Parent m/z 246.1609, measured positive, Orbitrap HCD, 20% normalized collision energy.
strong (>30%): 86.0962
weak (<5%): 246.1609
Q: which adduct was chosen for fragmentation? [M+H]+. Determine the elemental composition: C14H19N3O. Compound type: Oxadiazoles. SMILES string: CCN(CC)CCc1nc(-c2ccccc2)no1. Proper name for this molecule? Oxolamine.
